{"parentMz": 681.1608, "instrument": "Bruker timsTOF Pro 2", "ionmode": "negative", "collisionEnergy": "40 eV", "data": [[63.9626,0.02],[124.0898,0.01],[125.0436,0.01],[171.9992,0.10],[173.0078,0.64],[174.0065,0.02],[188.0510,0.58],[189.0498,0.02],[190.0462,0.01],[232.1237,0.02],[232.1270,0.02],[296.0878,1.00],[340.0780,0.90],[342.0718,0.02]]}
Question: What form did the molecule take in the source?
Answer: [2M-H]-
Question: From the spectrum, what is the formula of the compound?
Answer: C14H16FN3O4S
Question: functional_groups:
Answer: carboxylic acid; sulfonamide; benzene ring; pyrazole; aryl fluoride
Question: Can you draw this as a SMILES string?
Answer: CCc1nn(C)cc1NS(=O)(=O)c1cc(F)c(C)c(C(=O)O)c1
